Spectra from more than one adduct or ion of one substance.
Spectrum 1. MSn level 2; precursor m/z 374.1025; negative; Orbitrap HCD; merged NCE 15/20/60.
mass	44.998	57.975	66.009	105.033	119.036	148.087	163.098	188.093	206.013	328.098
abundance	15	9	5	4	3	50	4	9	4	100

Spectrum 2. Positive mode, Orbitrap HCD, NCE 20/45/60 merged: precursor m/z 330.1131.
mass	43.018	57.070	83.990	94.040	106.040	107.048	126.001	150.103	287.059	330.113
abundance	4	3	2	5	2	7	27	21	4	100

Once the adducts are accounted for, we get 329.1043 from 374.1025 as [M+HCOO]-; 329.1058 from 330.1131 as [M+H]+.
Formula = C14H15N7OS
Fragments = from the [M+H]+ precursor, 287.059 C11H9N7OS+; 57.070 C4H9+
Smiles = c1c(-c2nn3c(-c4cc(CC(C)C)[nH]n4)nnc3s2)noc1C
